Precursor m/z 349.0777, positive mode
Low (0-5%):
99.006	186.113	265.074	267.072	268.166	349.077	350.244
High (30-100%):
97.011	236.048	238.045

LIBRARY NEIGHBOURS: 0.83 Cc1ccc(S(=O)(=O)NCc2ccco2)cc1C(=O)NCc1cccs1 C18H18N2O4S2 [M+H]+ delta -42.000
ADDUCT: [M+H]+
CANDIDATE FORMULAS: C12H20ClF2O5P (-0.2 ppm), C17H17ClN2O2S (+1.4 ppm), C15H10F6N2O (+2.0 ppm), C10H20Cl2FN4O2P (+5.5 ppm); 115 CHNOPSFCl formulas within 10 ppm
FORMULA: C17H17ClN2O2S
FRAGMENTS: 236.048 C12H11ClNO2+; 97.011 C5H5S+
SMILES: C(=O)(Nc1ccc(Cl)c(C(=O)NCc2cccs2)c1)C1CC1C
NAME: 2-chloro-5-(2-methylcyclopropaneamido)-N-[(thiophen-2-yl)methyl]benzamide
INSTRUMENT: Bruker timsTOF Pro 2
COLLISION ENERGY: 20 eV
CCS: 185.3
